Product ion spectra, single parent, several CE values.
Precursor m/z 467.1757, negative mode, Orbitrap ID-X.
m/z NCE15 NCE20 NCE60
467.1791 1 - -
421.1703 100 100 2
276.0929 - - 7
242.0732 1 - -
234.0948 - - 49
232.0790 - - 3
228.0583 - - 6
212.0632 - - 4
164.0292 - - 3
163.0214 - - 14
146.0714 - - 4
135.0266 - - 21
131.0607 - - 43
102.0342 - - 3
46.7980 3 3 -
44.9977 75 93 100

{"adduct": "[M+HCOO]-", "fragments": "421.1703 C23H25N4O2S-; 234.0948 C13H16NOS-; 163.0214 C9H7OS-; 135.0266 C8H7S-; 131.0607 C8H7N2-", "formula": "C23H26N4O2S", "smiles": "c12ccccc1n(C)c(CNC(=O)C1CCc3sc(C(=O)N4CCCC4)cc3C1)n2"}
